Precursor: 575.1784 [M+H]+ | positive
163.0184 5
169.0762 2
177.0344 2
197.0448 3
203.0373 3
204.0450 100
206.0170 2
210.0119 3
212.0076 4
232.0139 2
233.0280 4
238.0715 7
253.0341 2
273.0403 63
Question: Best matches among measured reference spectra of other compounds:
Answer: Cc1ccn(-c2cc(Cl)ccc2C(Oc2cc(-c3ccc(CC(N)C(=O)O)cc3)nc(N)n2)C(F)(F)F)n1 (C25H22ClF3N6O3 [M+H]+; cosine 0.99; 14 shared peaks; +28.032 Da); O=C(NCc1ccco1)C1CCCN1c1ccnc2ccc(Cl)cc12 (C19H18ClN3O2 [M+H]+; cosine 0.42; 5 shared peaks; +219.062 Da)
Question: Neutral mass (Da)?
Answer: 574.1707
Question: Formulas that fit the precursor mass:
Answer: C27H26ClF3N6O3 (+0.7 ppm), C21H28ClFN8O8 (+1.5 ppm), C20H29ClFN10O5P (-3.7 ppm); 375 CHNOPSFCl formulas within 5 ppm
Question: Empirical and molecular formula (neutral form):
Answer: C27H26ClF3N6O3
Question: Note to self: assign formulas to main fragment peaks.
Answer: 273.0403 C12H9ClF3N2+
Question: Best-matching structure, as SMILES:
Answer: CCOC(=O)C(N)Cc1ccc(-c2cc(OC(c3ccc(Cl)cc3-n3ccc(C)n3)C(F)(F)F)nc(N)n2)cc1
Question: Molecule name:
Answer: Telotristat ethyl
Question: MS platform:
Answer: Orbitrap ID-X
Question: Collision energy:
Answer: NCE 60%
